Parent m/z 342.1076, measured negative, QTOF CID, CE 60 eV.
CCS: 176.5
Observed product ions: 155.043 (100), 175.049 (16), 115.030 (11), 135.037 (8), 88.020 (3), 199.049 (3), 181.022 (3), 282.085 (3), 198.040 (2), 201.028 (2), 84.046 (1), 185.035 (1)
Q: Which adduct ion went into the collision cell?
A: [M-H]-
Q: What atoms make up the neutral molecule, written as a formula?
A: C15H16F3N3O3
Q: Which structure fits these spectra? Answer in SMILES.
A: CC(=O)Nc1ccc(C(F)(F)F)cc1NC(=O)CN1CCCC1=O
Q: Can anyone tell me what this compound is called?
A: N-[2-acetamido-5-(trifluoromethyl)phenyl]-2-(2-oxopyrrolidin-1-yl)acetamide
